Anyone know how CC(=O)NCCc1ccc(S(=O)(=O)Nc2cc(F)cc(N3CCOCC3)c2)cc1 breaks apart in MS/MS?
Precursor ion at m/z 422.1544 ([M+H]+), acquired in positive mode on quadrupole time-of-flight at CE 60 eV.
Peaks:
# minor [up to 5%]
124.0561 [C7H7FN+], 152.0753
# intermediate [5 to 30%]
137.0545, 151.0670 [C8H8FN2+], 153.0830 [C8H10FN2+], 165.0829 [C9H10FN2+], 169.0904, 195.0937 [C10H12FN2O+], 196.1013
# dominant [over 30%]
111.0484, 138.0594, 181.0781 [C9H10FN2O+]
